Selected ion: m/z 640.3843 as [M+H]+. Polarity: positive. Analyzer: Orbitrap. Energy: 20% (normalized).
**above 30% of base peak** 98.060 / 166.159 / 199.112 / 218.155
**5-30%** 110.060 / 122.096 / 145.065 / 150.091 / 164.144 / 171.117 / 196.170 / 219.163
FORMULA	C37H53NO8
GROUPS	lactone, alcohol
SMILES	C12CC(CC=C(C)CC(C)C=CC=C3COC4C(O)C(C)=CC(C(=O)O1)C34O)OC1(CC(=NOC)C(C)C(C(C)=CC(C)C)O1)C2
NAME	Moxidectin
